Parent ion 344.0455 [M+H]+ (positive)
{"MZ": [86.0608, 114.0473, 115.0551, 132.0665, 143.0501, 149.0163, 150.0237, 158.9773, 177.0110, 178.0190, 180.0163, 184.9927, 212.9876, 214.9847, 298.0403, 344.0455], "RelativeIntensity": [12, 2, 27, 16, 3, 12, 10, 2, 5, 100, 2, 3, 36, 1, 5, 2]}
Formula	C15H15Cl2NO4
Precursor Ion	C15H16Cl2NO4+
Fragments	212.9876 C10H7Cl2O+; 149.0163 C9H6Cl+; 132.0665 C5H10NO3+; 115.0551 C9H7+; 86.0608 C4H8NO+
Smiles	O=C(O)C1COCCN1C(=O)C1CC1c1ccc(Cl)c(Cl)c1
Instrument	Bruker timsTOF Pro 2
Collision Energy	20/40/60 eV combined
Ccs	179.4
